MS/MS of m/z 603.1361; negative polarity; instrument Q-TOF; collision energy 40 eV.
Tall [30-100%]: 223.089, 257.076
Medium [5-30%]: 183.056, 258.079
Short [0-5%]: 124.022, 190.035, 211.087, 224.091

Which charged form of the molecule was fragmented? [2M-H]-. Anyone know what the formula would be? C15H14N2O3S. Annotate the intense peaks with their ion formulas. 257.076 C14H13N2OS-. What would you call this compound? 2-[3-(2-cyclopropyl-1,3-thiazole-4-amido)phenyl]acetic acid. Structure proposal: O=C(O)Cc1cccc(NC(=O)c2csc(C3CC3)n2)c1.
